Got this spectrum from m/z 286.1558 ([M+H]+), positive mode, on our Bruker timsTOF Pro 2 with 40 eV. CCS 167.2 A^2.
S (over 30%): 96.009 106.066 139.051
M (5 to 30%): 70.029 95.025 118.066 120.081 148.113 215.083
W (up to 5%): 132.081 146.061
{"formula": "C16H19N3O2", "groups": "amide; aniline nitrogen; benzene ring; piperazine", "smiles": "CCC1CN(c2ccccc2)CCN1C(=O)c1ccon1", "name": "2-ethyl-1-(1,2-oxazole-3-carbonyl)-4-phenylpiperazine"}
